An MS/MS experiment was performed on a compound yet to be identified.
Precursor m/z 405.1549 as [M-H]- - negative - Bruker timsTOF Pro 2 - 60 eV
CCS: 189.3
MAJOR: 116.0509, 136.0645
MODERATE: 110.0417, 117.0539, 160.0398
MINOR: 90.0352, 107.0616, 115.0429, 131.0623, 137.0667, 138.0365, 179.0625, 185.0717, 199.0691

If [M-H]- is correct, the neutral compound is 405.1549 + 1.0073 = 406.1622 Da.
143 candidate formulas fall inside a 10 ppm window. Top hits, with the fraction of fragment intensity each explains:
C15H19FN10O3 -1.0 ppm, 100%
C20H21F3N4O2 +1.3 ppm, 100%
C17H22F4N4O3 -1.5 ppm, 100%
No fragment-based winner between C20H21F3N4O2 and C15H19FN10O3; C20H21F3N4O2 is assigned (+1.3 ppm, RDBE 11).
Fragment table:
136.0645 C7H8N2O-, loss of C13H12F3N2O
116.0509 C8H6N-, loss of C12H14F3N3O2
The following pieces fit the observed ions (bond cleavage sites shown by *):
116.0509 *c1cccc2cc[nH]c12
Structure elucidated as Cc1nn(CC(F)(F)F)c(C)c1C1COCCN1C(=O)c1cccc2cc[nH]c12; its formula is C20H21F3N4O2.
